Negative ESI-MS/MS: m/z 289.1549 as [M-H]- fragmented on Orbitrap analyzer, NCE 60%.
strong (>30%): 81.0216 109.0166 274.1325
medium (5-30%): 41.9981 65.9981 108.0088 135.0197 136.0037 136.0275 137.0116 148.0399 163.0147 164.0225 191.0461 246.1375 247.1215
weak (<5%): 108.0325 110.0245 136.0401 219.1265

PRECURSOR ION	C16H21N2O3-
FRAGMENTS	274.1325 C15H18N2O3-; 246.1375 C14H18N2O2-; 163.0147 C7H3N2O3-; 136.0037 C6H2NO3-; 109.0166 C5H3NO2-; 108.0088 C5H2NO2-; 81.0216 C4H3NO-; 41.9981 CNO-
FORMULA	C16H22N2O3
RDBE	7
GROUPS	amide; methoxy; pyridine
SMILES	COc1c[nH]c(C(=O)NC2CC2C2CCCCC2)cc1=O
